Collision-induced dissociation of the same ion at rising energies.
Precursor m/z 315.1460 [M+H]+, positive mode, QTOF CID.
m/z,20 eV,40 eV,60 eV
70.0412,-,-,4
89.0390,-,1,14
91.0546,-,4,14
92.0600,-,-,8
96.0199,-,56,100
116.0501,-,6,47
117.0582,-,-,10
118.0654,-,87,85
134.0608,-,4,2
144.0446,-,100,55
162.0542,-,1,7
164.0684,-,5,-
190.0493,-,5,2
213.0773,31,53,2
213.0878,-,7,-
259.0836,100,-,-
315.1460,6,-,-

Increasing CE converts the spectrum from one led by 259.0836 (C12H11N4O3+) to one led by 96.0199 (C3H2N3O+).
Q: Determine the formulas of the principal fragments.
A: 259.0836 C12H11N4O3+, 213.0773 C11H9N4O+, 144.0446 C9H6NO+, 118.0654 C8H8N+, 117.0582 C8H7N+, 116.0501 C8H6N+, 96.0199 C3H2N3O+, 91.0546 C7H7+
Q: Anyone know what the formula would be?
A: C16H18N4O3
Q: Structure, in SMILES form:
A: CC(C)(C)n1cnc(C(=O)N2CC(C(=O)O)c3ccccc32)n1
